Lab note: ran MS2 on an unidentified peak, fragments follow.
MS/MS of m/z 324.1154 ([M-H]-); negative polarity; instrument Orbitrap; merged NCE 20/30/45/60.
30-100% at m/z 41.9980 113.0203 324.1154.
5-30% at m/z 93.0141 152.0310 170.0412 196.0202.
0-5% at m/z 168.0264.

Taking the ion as [M-H]-, the neutral mass is 324.1154 + 1.0073 = 325.1227 Da.
Taking C15H17F2N3O3 from the 24 candidates at 5 ppm (-3.4 ppm error, RDBE 8).
Assign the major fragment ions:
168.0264 C8H4F2NO-, loss of C7H12N2O2
152.0310 C8H4F2N-, loss of C7H12N2O3
113.0203 C6H3F2-, loss of C9H13N3O3
93.0141 C6H2F-, loss of C9H14FN3O3
41.9980 CNO-, loss of C14H16F2N2O2; cyanate
Cleaved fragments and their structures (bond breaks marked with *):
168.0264 *CNC(=O)c1ccc(F)c(F)c1
113.0203 *c1ccc(F)c(F)c1
So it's O=C(CNC(=O)c1ccc(F)c(F)c1)NC1CCCCNC1=O, which fits C15H17F2N3O3.
